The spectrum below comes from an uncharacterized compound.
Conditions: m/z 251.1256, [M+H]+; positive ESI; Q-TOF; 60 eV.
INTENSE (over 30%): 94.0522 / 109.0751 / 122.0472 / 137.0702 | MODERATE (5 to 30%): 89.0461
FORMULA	C10H14N6O2
SMILES	CCc1nn(C)cc1C(=O)Nc1n[nH]c(OC)n1
